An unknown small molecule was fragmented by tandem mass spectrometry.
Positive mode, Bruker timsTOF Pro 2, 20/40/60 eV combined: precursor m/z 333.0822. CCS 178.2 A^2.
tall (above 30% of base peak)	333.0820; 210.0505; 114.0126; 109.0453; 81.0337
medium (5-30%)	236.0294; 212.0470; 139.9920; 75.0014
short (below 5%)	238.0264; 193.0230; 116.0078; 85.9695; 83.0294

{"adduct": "[M+H]+", "precursor_ion": "C15H14FN4O2S+", "formula": "C15H13FN4O2S", "smiles": "C(=O)(NCc1ccco1)Nc1nnc(Cc2ccc(F)cc2)s1", "name": "3-{5-[(4-fluorophenyl)methyl]-1,3,4-thiadiazol-2-yl}-1-[(furan-2-yl)methyl]urea"}
